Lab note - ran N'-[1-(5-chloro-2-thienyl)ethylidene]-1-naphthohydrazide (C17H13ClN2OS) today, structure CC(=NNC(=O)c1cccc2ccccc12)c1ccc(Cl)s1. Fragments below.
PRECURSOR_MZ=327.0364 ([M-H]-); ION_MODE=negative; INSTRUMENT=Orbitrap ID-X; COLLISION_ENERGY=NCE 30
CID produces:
116.957(0.10) [C4H2ClS-] / 136.010(0.32) [C6H4N2S-] / 258.080(0.14) / 263.065(1.00) [C16H11N2S-] / 291.060(0.57) [C17H11N2OS-] / 327.037(0.09) [C17H12ClN2OS-]
